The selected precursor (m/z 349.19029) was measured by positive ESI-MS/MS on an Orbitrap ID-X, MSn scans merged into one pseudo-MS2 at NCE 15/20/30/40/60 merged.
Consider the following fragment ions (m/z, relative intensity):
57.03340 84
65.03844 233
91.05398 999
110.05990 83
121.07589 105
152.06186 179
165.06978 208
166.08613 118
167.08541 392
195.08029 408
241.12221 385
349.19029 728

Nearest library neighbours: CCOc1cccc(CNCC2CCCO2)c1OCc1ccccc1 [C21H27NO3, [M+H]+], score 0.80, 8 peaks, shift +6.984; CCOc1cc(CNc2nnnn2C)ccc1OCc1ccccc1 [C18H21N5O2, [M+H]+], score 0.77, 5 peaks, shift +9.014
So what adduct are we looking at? [M+H]+
Neutral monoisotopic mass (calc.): 348.1838
So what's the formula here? C22H24N2O2
Annotated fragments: 241.12221 C16H17O2+; 195.08029 C14H11O+; 167.08541 C13H11+; 166.08613 C9H12NO2+; 165.06978 C13H9+; 152.06186 C12H8+; 121.07589 C7H9N2+; 91.05398 C7H7+
Any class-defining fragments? 91.05398 = benzyl/tropylium
Q: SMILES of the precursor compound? C(NCc1ccccn1)c1cccc(OCC)c1OCc1ccccc1
Substance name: 1-[2-(benzyloxy)-3-ethoxyphenyl]-N-(pyridin-2-ylmethyl)methanamine
